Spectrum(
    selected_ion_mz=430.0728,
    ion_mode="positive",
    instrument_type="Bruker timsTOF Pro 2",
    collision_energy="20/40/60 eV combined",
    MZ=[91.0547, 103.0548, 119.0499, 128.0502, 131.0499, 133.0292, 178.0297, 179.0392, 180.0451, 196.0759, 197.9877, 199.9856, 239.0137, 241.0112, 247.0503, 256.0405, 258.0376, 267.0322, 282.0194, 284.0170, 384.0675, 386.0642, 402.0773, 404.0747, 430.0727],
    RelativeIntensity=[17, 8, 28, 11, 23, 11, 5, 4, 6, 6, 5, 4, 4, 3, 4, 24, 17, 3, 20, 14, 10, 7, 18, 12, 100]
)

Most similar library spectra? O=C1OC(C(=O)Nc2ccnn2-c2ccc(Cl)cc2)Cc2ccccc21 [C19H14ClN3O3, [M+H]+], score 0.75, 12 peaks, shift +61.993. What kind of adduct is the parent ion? [M+H]+. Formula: C21H17Cl2N3O3. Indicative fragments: 91.0547 = benzyl/tropylium. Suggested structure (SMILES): O=C(Nc1c(C)c(C)nn1-c1ccc(Cl)c(Cl)c1)C1Cc2ccccc2C(=O)O1.
